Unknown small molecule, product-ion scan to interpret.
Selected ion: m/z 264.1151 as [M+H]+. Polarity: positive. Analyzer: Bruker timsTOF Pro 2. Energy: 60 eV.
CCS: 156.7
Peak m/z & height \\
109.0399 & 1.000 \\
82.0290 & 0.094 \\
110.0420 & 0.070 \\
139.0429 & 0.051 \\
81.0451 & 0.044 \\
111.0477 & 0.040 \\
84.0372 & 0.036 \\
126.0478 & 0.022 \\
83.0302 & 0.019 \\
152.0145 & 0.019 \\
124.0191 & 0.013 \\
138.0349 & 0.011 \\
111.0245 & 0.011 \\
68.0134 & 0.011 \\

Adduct [M+H]+ -> M = 264.1151 - 1.0073 = 263.1078 Da
Taking C13H14FN3O2 from the 16 candidates at 10 ppm (+3.1 ppm error, RDBE 8).
Annotated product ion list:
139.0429 C7H6FNO+, loss of C6H9N2O
111.0477 C6H6FN+, loss of C7H9N2O2
109.0399 C5H5N2O+, loss of C8H10FNO
84.0372 C5H5F+, loss of C8H10N3O2
81.0451 C4H5N2+, loss of C9H10FNO2
Confirmed: COc1ccc(N(C)C(=O)c2cnn(C)c2)cc1F (C13H14FN3O2).
